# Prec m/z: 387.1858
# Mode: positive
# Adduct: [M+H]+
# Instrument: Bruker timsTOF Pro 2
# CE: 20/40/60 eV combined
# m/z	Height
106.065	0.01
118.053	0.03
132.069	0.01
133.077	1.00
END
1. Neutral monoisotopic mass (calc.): 386.1776
2. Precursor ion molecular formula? C20H27N4O2S+
3. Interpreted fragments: 133.077 C8H9N2+, 118.053 C7H6N2+
4. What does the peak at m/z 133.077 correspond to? C8H9N2+
5. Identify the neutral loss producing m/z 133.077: C12H18N2O2S
6. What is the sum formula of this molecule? C20H26N4O2S
7. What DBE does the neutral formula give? 10
8. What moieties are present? secondary amine, nitrile, sulfonamide, benzene ring, piperidine
9. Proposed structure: Cc1ccc(S(=O)(=O)N2CCC(NCc3cc(C#N)n(C)c3C)CC2)cc1
